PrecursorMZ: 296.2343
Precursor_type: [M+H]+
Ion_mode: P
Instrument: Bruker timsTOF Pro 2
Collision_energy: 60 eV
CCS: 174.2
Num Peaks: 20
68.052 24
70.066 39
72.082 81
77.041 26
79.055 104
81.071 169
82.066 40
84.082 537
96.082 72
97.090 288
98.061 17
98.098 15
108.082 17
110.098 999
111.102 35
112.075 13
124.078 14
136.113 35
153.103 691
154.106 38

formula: C16H29N3O2
smiles: O=C(NC1CCC(O)CC1)N1CCC(N2CCCC2)CC1
name: N-(4-hydroxycyclohexyl)-4-(pyrrolidin-1-yl)piperidine-1-carboxamide
